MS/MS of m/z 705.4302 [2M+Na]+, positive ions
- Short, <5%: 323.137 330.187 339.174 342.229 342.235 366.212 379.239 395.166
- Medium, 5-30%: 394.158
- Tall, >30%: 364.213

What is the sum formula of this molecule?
C19H27N5O
Which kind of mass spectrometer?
Bruker timsTOF Pro 2
Which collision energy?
20 eV
Collision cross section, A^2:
261.8
